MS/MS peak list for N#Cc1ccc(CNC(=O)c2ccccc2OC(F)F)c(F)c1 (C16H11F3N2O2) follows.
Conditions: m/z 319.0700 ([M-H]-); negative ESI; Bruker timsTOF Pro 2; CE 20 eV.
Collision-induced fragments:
strong (>30%): 269.073 [C15H10FN2O2-] 249.067 [C15H9N2O2-]
medium (5-30%): 118.029 [C7H4NO-]
weak (<5%): 127.030 [C8H3N2-]
Collision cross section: 178.1
